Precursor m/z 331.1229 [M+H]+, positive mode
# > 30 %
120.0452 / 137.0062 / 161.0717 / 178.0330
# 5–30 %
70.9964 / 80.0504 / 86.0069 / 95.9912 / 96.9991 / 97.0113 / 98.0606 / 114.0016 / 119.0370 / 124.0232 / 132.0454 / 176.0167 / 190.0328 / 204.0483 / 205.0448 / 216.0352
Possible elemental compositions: C16H18N4O2S (+1.7 ppm), C13H16F6N2O (-3.2 ppm), C9H18F3N6O2P (-7.5 ppm), C12H20F2O8 (+9.1 ppm), C16H23FO2S2 (+9.9 ppm); 68 CHNOPSFCl formulas within 10 ppm. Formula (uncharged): C16H18N4O2S. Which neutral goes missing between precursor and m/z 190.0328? C6H11N3O. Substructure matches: alcohol, benzene ring, thiazole. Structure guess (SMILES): CCCOc1ccc(-c2nc(-c3cn(CCO)nn3)cs2)cc1. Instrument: Bruker timsTOF Pro 2. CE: 60 eV. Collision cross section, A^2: 184.8.
